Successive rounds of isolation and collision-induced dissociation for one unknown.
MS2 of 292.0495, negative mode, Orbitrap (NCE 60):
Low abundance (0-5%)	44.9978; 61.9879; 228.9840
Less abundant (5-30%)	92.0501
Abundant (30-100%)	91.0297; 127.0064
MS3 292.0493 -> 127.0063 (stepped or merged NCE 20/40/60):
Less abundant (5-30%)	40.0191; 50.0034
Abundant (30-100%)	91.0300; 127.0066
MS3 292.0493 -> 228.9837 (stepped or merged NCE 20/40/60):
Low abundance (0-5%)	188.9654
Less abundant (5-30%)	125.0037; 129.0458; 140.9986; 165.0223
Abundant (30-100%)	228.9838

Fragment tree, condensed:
C13H11ClN3O3- -(C8H7NO3)-> C5H4ClN2-
{"adduct": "[M+HCOO]-", "formula": "C12H10ClN3O", "class": "Halopyridines", "smiles": "c1cccc(NC(=O)Nc2ccnc(Cl)c2)c1", "name": "Forchlorfenuron"}
